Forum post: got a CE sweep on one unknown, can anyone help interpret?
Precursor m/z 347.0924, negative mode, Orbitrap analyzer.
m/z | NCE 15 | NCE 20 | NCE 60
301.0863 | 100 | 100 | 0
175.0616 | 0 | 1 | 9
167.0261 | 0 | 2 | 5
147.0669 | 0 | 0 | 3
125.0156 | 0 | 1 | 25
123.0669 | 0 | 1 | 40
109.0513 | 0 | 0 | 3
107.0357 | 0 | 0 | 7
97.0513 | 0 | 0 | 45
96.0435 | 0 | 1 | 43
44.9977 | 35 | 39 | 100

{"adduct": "[M+HCOO]-", "fragments": "301.0863 C15H14ClN4O-; 125.0156 C7H6Cl-; 97.0513 C3H5N4-; 96.0435 C3H4N4-", "formula": "C15H15ClN4O", "smiles": "c1(CNc2n[nH]c(C)n2)ccc(-c2cccc(Cl)c2C)o1"}
